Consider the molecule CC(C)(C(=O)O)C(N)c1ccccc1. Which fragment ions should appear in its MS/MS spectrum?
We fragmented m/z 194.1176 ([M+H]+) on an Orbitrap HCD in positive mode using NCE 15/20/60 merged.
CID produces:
S > 30 %: 59.0489 [C3H7O+] / 91.0539 [C7H7+] / 194.1174 [C11H16NO2+]. M 5–30 %: 43.0177 [C2H3O+] / 58.0648 [C3H8N+] / 79.0539 [C6H7+] / 121.0645 / 177.0909 [C11H13O2+]. W ≤ 5 %: 65.0383 [C5H5+] / 119.0488 / 131.0853 [C10H11+] / 159.0802 [C11H11O+].
